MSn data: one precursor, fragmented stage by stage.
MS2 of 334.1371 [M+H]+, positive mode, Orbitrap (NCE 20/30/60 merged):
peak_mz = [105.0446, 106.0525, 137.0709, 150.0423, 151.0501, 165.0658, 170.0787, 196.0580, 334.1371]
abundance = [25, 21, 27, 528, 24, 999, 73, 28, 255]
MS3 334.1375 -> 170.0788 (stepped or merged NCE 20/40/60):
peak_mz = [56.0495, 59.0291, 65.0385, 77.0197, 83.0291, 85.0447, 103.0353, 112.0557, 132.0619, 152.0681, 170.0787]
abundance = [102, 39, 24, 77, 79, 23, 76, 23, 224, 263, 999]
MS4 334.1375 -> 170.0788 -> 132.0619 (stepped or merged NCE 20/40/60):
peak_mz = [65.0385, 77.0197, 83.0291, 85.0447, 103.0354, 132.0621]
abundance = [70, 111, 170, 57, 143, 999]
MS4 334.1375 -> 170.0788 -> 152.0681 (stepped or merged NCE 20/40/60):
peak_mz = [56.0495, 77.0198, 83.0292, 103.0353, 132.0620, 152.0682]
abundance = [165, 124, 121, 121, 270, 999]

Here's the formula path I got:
C14H19F3N3O3+ -(C8H8N2O2)-> C6H11F3NO+ -(FH3O)-> C6H8F2N+
C14H19F3N3O3+ -(C8H8N2O2)-> C6H11F3NO+ -(H2O)-> C6H9F3N+
1. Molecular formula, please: C14H18F3N3O3
2. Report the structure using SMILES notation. COc1ncc(C)cc1NC(=O)N1CCC(O)(C(F)(F)F)CC1
